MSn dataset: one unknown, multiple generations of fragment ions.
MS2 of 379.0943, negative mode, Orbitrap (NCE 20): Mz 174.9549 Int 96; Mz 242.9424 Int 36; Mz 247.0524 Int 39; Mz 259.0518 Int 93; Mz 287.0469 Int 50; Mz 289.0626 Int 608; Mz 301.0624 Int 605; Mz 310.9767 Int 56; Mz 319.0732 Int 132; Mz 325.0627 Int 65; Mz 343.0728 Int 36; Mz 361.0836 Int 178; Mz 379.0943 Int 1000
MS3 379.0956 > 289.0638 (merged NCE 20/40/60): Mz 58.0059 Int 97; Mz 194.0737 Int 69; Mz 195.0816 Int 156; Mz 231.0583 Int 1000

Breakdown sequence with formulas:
C19H20ClO6- -(C3H6O3)-> C16H14ClO3-
Which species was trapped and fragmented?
[M-H]-
What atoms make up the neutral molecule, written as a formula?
C19H21ClO6
Please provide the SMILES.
OCC1OC(c2ccc(Cl)c(Cc3ccc(O)cc3)c2)C(O)C(O)C1O
